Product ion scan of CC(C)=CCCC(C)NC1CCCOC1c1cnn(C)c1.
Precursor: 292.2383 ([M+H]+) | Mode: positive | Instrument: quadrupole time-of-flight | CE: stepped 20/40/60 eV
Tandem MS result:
• 292.239 (int. 100)
• 210.161 (int. 13)
• 182.129 (int. 15)
• 167.118 (int. 12)
• 165.103 (int. 34)
• 164.119 (int. 4)
• 137.072 (int. 5)
• 135.092 (int. 2)
• 123.080 (int. 3)
• 121.077 (int. 4)
• 109.077 (int. 6)
• 100.076 (int. 2)
• 95.061 (int. 33)
• 83.061 (int. 4)
• 83.049 (int. 3)
• 82.065 (int. 2)
• 69.070 (int. 7)
Ion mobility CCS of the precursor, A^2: 169.7
